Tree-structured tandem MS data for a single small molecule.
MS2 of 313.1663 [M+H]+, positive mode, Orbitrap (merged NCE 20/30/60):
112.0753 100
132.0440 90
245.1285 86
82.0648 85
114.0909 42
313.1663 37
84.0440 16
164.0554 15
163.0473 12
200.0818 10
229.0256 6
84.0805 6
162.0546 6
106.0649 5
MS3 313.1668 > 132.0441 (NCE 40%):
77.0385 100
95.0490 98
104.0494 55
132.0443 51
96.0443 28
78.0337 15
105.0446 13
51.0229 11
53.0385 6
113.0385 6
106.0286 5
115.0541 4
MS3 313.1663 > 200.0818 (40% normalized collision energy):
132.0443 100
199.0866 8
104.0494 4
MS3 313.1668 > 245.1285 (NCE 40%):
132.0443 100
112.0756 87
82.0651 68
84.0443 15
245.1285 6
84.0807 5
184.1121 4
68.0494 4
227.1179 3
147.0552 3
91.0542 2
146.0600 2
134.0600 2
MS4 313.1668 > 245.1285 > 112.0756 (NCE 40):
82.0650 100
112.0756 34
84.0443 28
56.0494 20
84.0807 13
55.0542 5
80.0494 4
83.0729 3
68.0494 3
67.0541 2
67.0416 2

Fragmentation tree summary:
C17H21N4O2+ -(C9H15N3O)-> C8H6NO+
C17H21N4O2+ -(C6H11NO)-> C11H10N3O+
C17H21N4O2+ -(C3H4N2)-> C14H17N2O2+ -(C8H7NO)-> C6H10NO+
1. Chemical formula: C17H20N4O2
2. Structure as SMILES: O=C(Nc1cccc(Cn2cccn2)c1)N1C2CCC1COC2
